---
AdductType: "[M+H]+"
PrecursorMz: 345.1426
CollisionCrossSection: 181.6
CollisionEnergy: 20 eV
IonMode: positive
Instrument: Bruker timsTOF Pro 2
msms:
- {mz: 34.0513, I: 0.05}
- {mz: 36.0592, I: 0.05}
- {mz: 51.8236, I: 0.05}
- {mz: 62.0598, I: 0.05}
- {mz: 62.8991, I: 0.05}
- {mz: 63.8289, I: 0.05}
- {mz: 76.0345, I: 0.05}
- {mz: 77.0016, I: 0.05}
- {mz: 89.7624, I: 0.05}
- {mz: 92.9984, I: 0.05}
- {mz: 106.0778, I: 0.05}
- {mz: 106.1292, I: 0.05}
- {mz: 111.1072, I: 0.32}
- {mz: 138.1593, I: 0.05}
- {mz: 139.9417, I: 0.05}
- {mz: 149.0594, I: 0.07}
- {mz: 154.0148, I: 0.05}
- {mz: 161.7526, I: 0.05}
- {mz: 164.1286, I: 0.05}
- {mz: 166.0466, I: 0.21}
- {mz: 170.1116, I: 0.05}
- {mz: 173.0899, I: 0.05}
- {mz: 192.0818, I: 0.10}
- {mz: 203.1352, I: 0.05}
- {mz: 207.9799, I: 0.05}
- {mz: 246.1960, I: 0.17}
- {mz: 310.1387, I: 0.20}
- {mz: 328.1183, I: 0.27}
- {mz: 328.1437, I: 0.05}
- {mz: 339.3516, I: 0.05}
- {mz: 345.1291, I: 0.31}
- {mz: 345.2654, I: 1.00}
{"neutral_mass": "344.1348", "fragments": "328.1437 C16H19F3N2O2+; 328.1183 C16H17F3NO3+; 106.0778 C8H10+", "formula": "C16H19F3N2O3", "rdbe": "7", "groups": "amide; benzene ring; trifluoromethyl", "smiles": "CN(C)C(=O)CN(CC(F)(F)F)C(=O)C1CCOc2ccccc21"}
